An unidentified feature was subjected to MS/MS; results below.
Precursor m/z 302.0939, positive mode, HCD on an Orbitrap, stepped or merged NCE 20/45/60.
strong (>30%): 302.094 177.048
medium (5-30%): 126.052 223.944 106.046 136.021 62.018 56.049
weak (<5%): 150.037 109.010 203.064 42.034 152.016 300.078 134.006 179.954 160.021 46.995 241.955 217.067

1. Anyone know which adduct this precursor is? [M+H]+
2. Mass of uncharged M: 301.0861
3. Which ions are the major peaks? 203.064 C11H11N2S+; 177.048 C9H9N2S+; 136.021 C7H6NS+; 126.052 C4H7F3N+; 106.046 C4H6F2N+; 56.049 C3H6N+
4. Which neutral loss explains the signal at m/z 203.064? C2H4F3N
5. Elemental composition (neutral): C13H14F3N3S
6. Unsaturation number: 7
7. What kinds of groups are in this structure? tertiary amine; aniline nitrogen; benzene ring; piperazine; trifluoromethyl
8. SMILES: FC(F)(F)CN1CCN(c2nsc3ccccc23)CC1
